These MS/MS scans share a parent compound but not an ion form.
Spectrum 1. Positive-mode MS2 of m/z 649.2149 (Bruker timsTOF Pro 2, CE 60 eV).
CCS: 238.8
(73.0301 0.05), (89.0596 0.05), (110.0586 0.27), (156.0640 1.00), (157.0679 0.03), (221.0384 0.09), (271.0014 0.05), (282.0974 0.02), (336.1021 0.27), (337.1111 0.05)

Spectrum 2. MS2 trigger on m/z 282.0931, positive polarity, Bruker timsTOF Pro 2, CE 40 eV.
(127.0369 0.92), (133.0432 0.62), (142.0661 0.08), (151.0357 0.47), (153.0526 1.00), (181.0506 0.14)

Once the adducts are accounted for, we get 313.1128 from 649.2149 as [2M+Na]+, 313.1120 from 282.0931 as [M+H-CH3OH]+.
Formula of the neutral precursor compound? C15H17F2NO4. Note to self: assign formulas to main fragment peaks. from the [2M+Na]+ precursor, 156.0640 C5H11NNaO3+; 110.0586 C4H9NNaO+; 73.0301 C3H5O2+. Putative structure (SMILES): COCCN(CC(=O)O)C(=O)C1CC1c1c(F)cccc1F. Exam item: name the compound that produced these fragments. 2-{1-[2-(2,6-difluorophenyl)cyclopropyl]-N-(2-methoxyethyl)formamido}acetic acid.
